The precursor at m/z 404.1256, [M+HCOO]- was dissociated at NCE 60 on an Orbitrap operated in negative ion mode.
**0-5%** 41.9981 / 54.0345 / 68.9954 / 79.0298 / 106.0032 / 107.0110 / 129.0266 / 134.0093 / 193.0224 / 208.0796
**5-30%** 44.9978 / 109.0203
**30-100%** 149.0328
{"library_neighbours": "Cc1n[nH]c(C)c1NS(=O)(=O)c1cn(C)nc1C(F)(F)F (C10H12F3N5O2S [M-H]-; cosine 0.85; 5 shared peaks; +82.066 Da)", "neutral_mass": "359.1279", "candidate_formulas": "C16H20F3N3OS (-1.5 ppm), C10H20ClF2N7O3 (-2.9 ppm), C17H21F3NO2P (+3.3 ppm); 43 CHNOPSFCl formulas within 5 ppm", "formula": "C16H20F3N3OS", "diagnostic_ions": "41.9981 = cyanate", "smiles": "CC(C)CC(C)c1sccc1NC(=O)c1cn(C)nc1C(F)(F)F", "name": "Penthiopyrad"}
